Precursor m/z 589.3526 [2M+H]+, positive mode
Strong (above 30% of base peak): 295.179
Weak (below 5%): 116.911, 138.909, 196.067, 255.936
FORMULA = C19H22N2O
FRAGMENTS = 295.179 C19H23N2O+
SMILES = NCCCCC(=O)N1CCc2cc(-c3ccccc3)ccc21
INSTRUMENT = Bruker timsTOF Pro 2
COLLISION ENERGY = 20/40 eV combined
CCS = 254.9
